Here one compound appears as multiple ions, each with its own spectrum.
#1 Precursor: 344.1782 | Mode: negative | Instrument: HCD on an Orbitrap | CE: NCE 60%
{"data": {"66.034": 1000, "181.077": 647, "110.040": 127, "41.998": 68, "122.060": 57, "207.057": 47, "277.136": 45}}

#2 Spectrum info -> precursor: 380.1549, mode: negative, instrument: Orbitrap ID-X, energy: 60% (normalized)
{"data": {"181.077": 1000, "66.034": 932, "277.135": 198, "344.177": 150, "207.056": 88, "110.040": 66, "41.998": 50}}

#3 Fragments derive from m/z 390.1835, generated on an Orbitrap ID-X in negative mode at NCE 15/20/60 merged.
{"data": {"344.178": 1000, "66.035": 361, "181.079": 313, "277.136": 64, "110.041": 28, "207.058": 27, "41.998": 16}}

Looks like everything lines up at 345.1855 from 344.1782 as [M-H]-, 345.1855 from 380.1549 as [M+Cl]-, 345.1853 from 390.1835 as [M+HCOO]- neutral.
Which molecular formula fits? C19H24FN3O2. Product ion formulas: from the [M+Cl]- precursor, 344.177 C19H23FN3O2-; 207.056 C13H7N2O-; 66.034 C4H4N-; 41.998 CNO-. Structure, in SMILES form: CC(C)CC(C(=O)Nc1ccc(F)c(C(=O)N(C)C)c1)n1cccc1.
